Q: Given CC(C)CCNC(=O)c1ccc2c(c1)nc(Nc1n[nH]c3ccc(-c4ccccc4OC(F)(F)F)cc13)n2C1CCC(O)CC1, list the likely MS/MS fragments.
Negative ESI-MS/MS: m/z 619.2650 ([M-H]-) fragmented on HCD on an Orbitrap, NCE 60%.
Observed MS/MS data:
84.9901[1.00]
117.0452[0.16]
230.1287[0.12]
244.1316[0.09]
255.1237[0.23]
277.0573[0.05]
380.0997[0.09]
405.1711[0.04]
434.1836[0.06]
435.1060[0.03]
466.1728[0.07]
493.1838[0.42]
520.1824[0.20]
521.1905[0.35]
